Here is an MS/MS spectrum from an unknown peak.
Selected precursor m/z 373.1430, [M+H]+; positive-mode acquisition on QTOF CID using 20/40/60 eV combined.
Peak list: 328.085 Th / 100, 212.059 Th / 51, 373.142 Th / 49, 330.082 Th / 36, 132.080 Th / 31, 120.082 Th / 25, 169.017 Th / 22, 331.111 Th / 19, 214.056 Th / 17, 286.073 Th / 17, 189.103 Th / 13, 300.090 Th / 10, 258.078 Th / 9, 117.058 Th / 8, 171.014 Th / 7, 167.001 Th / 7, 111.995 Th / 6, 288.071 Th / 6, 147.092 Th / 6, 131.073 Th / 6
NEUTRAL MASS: 372.1353
PRECURSOR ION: C19H22ClN4O2+
FRAGMENTS: 328.085 C17H15ClN3O2+, 212.059 C9H11ClN3O+, 132.080 C9H10N+
NEUTRAL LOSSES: C2H7N (dimethylamine or ethylamine) to 328.085
FORMULA: C19H21ClN4O2
RDBE: 11
GROUPS: amide, aniline nitrogen, benzene ring, pyridine, aryl chloride
SMILES: c1c(C(=O)N(C)C)cnc(N2CCc3ccc(NC(C)=O)cc3C2)c1Cl
NAME: 5-chloro-6-(7-acetamido-1,2,3,4-tetrahydroisoquinolin-2-yl)-N,N-dimethylpyridine-3-carboxamide
